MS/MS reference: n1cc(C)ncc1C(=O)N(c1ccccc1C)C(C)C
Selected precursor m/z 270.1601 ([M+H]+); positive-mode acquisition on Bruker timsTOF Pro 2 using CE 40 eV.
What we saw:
mz, abundance, ion
210.103, 255, C13H12N3+
148.113, 27, C10H14N+
121.040, 63, C6H5N2O+
95.061, 45, C5H7N2+
93.046, 999, C5H5N2+
91.055, 171, C7H7+
66.034, 82, C4H4N+
